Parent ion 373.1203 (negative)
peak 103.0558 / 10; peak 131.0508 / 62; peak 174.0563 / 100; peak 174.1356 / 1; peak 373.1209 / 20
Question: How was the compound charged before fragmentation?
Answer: [M-H]-
Question: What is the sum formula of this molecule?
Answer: C22H18N2O4
Question: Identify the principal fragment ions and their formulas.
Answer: 174.0563 C10H8NO2-; 131.0508 C9H7O-; 103.0558 C8H7-
Question: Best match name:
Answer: N-{[4-(furan-2-amido)phenyl]methyl}-2H-chromene-3-carboxamide
Question: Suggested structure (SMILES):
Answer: O=C(NCc1ccc(NC(=O)c2ccco2)cc1)C1=Cc2ccccc2OC1
Question: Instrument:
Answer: Bruker timsTOF Pro 2
Question: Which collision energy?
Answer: 20/40/60 eV combined
Question: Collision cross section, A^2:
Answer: 206.1
